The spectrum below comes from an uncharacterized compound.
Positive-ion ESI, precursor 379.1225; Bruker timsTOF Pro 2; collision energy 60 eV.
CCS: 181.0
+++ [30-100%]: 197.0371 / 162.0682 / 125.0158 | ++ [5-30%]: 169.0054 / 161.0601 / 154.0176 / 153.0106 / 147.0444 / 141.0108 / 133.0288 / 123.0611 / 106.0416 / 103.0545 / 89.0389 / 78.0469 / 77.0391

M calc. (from [M+H]+): 379.1225 - 1.0073 = 378.1152 Da
Mass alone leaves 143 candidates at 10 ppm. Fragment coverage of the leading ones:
C14H17F3N4O5 +0.3 ppm, 100%
C15H21F2N2O5P -1.0 ppm, 100%
C19H20ClFN2O3 +1.5 ppm, 100%
C12H22N6O4S2 +2.2 ppm, 100%
Coverage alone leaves C19H20ClFN2O3 and C14H17F3N4O5 tied. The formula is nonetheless C19H20ClFN2O3 (+1.5 ppm, RDBE 10).
Which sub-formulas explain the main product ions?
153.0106 C8H6ClO+, loss of C11H15FN2O2
125.0158 C7H6Cl+, loss of C12H15FN2O3; chlorobenzyl
123.0611 C8H8F+, loss of C11H13ClN2O3
103.0545 C8H7+, loss of C11H14ClFN2O3
89.0389 C7H5+, loss of C12H16ClFN2O3
These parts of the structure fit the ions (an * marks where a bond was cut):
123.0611 *CCc1ccc(F)cc1
103.0545 *CCc1ccc(*)cc1
89.0389 *Cc1ccc(*)cc1
Note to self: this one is O=C(NCCc1ccc(F)cc1)NCCc1cc(Cl)c2c(c1)OCCO2, C19H20ClFN2O3.
